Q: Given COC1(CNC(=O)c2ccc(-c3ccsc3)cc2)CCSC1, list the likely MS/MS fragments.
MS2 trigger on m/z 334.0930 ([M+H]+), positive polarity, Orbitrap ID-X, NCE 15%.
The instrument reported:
Abundant (above 30% of base peak): [99.026, 302.067]
Less abundant (5-30%): [187.021, 334.093]
